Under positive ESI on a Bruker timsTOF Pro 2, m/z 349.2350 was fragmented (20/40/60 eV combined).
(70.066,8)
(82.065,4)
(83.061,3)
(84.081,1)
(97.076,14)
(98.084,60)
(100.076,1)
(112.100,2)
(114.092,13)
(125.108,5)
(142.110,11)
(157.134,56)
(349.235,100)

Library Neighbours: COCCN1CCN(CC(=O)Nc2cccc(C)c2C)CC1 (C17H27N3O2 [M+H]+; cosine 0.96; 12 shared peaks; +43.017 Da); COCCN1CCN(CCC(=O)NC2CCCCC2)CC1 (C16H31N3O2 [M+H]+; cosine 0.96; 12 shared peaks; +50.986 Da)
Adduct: [M+H]+
Formula: C17H28N6O2
Fragments: 157.134 C8H17N2O+, 125.108 C7H13N2+, 114.092 C6H12NO+, 98.084 C5H10N2+, 97.076 C5H9N2+, 83.061 C4H7N2+, 82.065 C5H8N+, 70.066 C4H8N+
Name: 2-[4-(2-methoxyethyl)piperazin-1-yl]-1-[4-(pyrazin-2-yl)piperazin-1-yl]ethan-1-one
Smiles: O=C(CN1CCN(CCOC)CC1)N1CCN(c2cnccn2)CC1
